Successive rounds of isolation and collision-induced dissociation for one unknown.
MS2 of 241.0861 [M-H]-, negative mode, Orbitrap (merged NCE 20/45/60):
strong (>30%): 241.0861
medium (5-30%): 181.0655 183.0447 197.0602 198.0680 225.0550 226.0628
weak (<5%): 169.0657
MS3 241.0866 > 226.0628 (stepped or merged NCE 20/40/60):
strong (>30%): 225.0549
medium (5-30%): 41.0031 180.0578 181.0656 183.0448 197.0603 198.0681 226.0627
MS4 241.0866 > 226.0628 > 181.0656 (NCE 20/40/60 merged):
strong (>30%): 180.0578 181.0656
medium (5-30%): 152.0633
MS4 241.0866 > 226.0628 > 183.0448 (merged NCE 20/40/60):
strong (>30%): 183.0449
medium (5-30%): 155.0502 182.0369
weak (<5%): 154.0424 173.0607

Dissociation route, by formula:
C15H13O3- -(CH3)-> C14H10O3- -(CHO2)-> C13H9O-
C15H13O3- -(CH3)-> C14H10O3- -(C2H3O)-> C12H7O2-
FORMULA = C15H14O3
SMILES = COc1cc(O)cc(C=Cc2cccc(O)c2)c1
NAME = Thunalbene
REPORTED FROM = Pholidota chinensis
